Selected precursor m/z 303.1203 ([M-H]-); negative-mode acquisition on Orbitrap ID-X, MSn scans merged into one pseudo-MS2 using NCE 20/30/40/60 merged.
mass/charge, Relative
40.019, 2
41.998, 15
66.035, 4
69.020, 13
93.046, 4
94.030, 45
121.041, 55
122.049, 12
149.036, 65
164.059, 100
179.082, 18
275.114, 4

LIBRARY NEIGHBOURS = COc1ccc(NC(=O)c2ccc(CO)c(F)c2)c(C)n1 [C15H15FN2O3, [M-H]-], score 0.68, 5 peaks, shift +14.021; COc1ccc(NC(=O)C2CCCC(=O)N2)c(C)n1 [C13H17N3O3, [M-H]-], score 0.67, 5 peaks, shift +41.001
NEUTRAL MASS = 304.1284
FORMULA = C13H16N6O3
FRAGMENTS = 69.020 CHN4-; 41.998 CNO-
GROUPS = amide, methoxy, benzene ring
SMILES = C(Cn1cnnn1)C(=O)Nc1cc(NC(C)=O)ccc1OC
